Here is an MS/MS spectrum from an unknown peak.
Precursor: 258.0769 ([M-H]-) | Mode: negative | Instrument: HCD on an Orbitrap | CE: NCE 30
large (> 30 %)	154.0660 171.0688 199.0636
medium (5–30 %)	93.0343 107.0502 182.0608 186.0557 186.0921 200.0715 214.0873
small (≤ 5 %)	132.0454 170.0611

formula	C14H13NO4
smiles	COc1ccc(C)cc1-n1cc(C(=O)O)ccc1=O
